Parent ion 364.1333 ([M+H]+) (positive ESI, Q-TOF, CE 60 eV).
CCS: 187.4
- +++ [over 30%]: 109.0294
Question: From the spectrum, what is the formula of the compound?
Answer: C17H21N3O4S
Question: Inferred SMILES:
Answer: Cc1occc1C(=O)Nc1nc(CC(=O)NC(C)C2CCOC2)cs1
